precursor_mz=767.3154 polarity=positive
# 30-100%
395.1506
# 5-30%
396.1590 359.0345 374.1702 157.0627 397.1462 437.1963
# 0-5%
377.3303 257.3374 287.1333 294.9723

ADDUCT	[2M+Na]+
FORMULA	C19H24N4O2S
PRECURSOR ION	C38H48N8NaO4S2+
FRAGMENTS	157.0627 C9H10NaO+
SMILES	c1c(C)cc(C)cc1OCC(=O)N1CCN(c2nc(C3CC3)ns2)CC1
INSTRUMENT	Bruker timsTOF Pro 2
COLLISION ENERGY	60 eV
CCS	275.5
